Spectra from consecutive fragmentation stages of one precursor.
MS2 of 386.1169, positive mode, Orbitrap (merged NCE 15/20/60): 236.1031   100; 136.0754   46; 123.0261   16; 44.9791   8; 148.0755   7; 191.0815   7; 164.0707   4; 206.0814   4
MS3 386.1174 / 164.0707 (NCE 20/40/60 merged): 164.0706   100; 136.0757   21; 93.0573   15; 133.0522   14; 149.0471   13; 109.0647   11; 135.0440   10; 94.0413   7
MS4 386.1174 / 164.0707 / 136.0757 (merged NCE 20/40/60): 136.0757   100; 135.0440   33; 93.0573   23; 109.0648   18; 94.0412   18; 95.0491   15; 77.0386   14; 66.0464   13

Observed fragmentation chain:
C19H20N3O4S+, minus C10H10N2O2S gives C9H10NO2+, minus CO gives C8H10NO+
Question: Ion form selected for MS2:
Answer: [M+H]+
Question: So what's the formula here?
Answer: C19H19N3O4S
Question: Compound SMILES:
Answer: C(Sc1ccccc1)C(=O)NN1CC(=O)N(c2cccc(OC)c2)CC1=O
Question: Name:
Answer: N-[4-(3-methoxyphenyl)-2,5-dioxo-1-piperazinyl]-2-(phenylsulfanyl)acetamide
